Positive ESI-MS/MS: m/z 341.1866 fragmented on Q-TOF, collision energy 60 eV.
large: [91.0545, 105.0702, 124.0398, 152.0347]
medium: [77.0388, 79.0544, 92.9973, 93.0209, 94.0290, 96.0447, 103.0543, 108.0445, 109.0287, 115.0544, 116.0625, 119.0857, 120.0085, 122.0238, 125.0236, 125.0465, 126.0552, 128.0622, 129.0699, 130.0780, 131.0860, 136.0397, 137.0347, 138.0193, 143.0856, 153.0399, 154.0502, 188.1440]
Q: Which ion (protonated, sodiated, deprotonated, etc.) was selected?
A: [M+H]+
Q: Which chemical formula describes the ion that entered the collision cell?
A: C20H25N2O3+
Q: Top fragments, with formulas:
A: 152.0347 C7H6NO3+; 131.0860 C10H11+; 129.0699 C10H9+; 124.0398 C6H6NO2+; 108.0445 C6H6NO+; 105.0702 C8H9+; 92.9973 C5HO2+; 91.0545 C7H7+
Q: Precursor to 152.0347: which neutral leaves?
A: C13H19N
Q: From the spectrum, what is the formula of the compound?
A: C20H24N2O3
Q: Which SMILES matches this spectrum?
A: COc1cc(=O)[nH]cc1C(=O)N1CCCCCC1c1cccc(C)c1
